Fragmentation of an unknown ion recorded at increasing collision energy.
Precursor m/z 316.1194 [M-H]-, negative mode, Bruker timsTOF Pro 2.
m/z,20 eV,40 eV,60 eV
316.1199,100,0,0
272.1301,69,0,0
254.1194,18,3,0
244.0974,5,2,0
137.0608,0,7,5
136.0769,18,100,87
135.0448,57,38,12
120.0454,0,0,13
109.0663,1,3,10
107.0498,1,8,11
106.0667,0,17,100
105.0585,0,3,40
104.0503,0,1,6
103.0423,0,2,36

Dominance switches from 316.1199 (C17H18NO5-) to 106.0667 (C7H8N-) across the collision energy range.
Q: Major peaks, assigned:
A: 272.1301 C16H18NO3-, 254.1194 C16H16NO2-, 136.0769 C8H10NO-, 135.0448 C8H7O2-, 120.0454 C7H6NO-, 107.0498 C7H7O-, 106.0667 C7H8N-, 105.0585 C7H7N-
Q: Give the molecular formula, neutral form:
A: C17H19NO5
Q: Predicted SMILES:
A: c1(COC)cc(NC(=O)c2cc(C)c(CC)o2)cc(C(=O)O)c1
